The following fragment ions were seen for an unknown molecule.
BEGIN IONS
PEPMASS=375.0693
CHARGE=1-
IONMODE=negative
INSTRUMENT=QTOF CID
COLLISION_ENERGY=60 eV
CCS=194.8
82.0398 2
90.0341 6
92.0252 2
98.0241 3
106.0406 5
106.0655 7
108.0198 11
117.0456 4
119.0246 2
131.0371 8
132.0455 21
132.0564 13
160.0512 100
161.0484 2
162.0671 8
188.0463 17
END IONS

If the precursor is [M-H]-, then M = 375.0693 + 1.0073 = 376.0766 Da.
Of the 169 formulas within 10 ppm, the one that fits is C17H17ClN4O2S (+1.3 ppm, RDBE 11).
Interpretation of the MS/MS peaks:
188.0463 C9H6N3O2-, loss of C8H10ClNS
162.0671 C8H8N3O-, loss of C9H8ClNOS
160.0512 C8H6N3O-, loss of C9H10ClNOS
132.0564 C7H6N3-, loss of C10H10ClNO2S
106.0406 C5H4N3-, loss of C12H12ClNO2S
Which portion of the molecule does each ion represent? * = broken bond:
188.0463 *C(=O)Cc1c(C)[nH]c2ccnn2c1=O
162.0671 *Cc1c(C)[nH]c2ccnn2c1=O
160.0512 *Cc1c(C)[nH]c2ccnn2c1=O
Our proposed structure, c1c(Cl)sc2c1C(NC(=O)Cc1c(C)[nH]c3ccnn3c1=O)CCC2, matches the formula C17H17ClN4O2S.
